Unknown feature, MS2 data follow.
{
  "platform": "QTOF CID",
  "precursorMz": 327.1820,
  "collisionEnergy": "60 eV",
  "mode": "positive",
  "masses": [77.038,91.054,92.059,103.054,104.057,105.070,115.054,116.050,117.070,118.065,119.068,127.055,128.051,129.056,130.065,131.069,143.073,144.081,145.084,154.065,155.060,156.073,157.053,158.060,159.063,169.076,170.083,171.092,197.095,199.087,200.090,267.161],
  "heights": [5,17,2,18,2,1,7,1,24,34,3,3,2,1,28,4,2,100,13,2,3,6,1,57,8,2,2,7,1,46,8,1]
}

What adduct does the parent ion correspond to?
[M+H]+
Based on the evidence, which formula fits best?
C18H22N4O2
SMILES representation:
Cc1cccc(-c2nc(C(=O)N3CC(=O)N(C)C(C)C3)c(C)[nH]2)c1
